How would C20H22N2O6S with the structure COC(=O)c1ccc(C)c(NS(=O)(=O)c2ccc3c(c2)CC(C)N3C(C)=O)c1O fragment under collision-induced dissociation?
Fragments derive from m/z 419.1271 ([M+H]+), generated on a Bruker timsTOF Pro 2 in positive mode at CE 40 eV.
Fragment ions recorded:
+++ (over 30%) | 148.077,149.048,174.092
++ (5 to 30%) | 132.082,181.074,190.087,238.054
+ (up to 5%) | 93.059,121.053,146.097
